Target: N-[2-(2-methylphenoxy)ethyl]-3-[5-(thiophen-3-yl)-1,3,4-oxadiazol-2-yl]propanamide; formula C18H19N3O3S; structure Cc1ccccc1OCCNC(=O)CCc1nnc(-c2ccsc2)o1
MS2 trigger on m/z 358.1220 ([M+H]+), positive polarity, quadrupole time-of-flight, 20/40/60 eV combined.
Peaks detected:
strong	136.0222,207.0231,250.0650,358.1226
medium	98.0605,109.0110,110.0067,110.9904,137.0194,153.0123,164.0282,165.0133,178.0440,206.0390,209.0203,340.1116
Collision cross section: 185.5
